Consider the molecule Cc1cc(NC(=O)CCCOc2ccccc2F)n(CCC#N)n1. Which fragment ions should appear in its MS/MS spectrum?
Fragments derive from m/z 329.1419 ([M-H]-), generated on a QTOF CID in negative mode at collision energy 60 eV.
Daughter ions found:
strong (>30%): 111.0253
medium (5-30%): 91.0191
weak (<5%): 96.0556 122.0360
CCS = 182.8
